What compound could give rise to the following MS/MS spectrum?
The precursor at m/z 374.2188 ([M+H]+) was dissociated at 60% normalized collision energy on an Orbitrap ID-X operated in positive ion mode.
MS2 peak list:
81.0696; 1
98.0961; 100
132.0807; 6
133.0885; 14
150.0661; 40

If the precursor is [M+H]+, then M = 374.2188 - 1.0073 = 373.2115 Da.
22 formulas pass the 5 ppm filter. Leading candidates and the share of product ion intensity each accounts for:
C19H27N5O3 +0.4 ppm, 100%
C14H28ClN9O +2.7 ppm, 100%
C16H28FN5O4 -2.7 ppm, 100%
C13H28N9O2P +3.1 ppm, 100%
Parsimony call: C19H27N5O3 (+0.4 ppm, RDBE 9) beats C14H28ClN9O, which covers the fragments equally but needs more heteroatom kinds.
Taking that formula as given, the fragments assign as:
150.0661 C7H8N3O+, loss of C12H20N2O2
98.0961 C6H12N+, loss of C13H16N4O3
Each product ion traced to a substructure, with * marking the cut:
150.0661 *Oc1ccc2nc(C)cn2n1
98.0961 *CC1CCN(*)CC1
The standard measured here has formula C19H27N5O3 and structure Cc1cn2nc(OCC3CCN(C(=O)NCC4CCCO4)CC3)ccc2n1.
